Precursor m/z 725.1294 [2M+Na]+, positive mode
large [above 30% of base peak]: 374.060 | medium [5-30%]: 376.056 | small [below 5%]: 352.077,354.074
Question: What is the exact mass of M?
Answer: 351.0696
Question: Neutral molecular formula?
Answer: C17H18ClNO3S
Question: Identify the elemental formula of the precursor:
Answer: C34H36Cl2N2NaO6S2+
Question: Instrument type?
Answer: Bruker timsTOF Pro 2
Question: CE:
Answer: 20/40/60 eV combined
Question: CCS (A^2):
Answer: 256.3
